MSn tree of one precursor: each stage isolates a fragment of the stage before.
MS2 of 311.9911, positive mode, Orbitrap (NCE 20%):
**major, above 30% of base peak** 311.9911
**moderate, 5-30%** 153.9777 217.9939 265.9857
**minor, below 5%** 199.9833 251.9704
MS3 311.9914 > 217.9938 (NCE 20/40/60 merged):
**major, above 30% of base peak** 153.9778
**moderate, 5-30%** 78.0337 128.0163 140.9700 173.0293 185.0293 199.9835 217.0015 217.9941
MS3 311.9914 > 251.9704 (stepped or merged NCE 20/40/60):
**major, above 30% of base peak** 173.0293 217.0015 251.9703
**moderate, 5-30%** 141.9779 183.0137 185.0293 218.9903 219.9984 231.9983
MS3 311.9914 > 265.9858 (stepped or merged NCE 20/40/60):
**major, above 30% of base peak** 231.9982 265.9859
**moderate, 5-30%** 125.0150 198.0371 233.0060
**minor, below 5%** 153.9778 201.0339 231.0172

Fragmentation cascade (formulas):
C13H11ClNO2S2+ -(C2H4O2)-> C11H7ClNS2+
C13H11ClNO2S2+ -(CH2O2)-> C12H9ClNS2+
- In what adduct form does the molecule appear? [M+H]+
- Formula: C13H10ClNO2S2
- Predicted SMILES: S(c1ccc(Cl)cc1)c1ncccc1SCC(=O)O
